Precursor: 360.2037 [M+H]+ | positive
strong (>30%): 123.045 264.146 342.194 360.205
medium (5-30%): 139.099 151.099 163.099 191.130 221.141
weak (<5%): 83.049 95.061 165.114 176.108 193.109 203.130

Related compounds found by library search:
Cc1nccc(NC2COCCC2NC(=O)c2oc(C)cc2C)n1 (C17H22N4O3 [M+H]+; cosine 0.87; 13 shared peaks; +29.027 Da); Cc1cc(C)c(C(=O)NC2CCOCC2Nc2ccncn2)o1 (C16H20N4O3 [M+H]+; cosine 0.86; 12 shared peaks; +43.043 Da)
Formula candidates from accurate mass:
C18H25N5O3 (+1.9 ppm), C15H29ClF3N3O (+3.6 ppm), C13H31FN3O5P (-5.9 ppm), C15H31F2NO4S (+6.2 ppm), C10H26FN7O6 (+9.9 ppm); 39 CHNOPSFCl formulas within 10 ppm
Neutral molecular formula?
C18H25N5O3
Fragment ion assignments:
342.194 C18H24N5O2+, 264.146 C12H18N5O2+, 221.141 C11H17N4O+, 191.130 C10H15N4+, 163.099 C8H11N4+, 151.099 C7H11N4+, 139.099 C6H11N4+, 123.045 C7H7O2+
Neutral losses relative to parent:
H2O (water) to 342.194
Deduced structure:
Cc1cc(C)c(C(=O)NC2CCOCC2Nc2cc(N(C)C)ncn2)o1
Which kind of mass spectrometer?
Bruker timsTOF Pro 2
Collision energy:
stepped 20/40/60 eV
Collision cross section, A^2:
189.9
